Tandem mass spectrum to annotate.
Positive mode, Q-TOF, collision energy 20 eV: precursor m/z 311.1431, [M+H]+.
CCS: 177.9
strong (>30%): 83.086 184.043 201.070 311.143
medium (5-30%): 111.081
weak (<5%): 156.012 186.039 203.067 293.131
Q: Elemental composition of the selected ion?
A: C15H23N2O3S+
Q: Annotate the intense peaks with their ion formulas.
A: 201.070 C8H13N2O2S+; 184.043 C8H10NO2S+; 83.086 C6H11+
Q: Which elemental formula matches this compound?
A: C15H22N2O3S
Q: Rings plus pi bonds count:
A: 6
Q: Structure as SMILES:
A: CCOC(=O)c1sc(CNC(=O)C2CCCCC2)nc1C
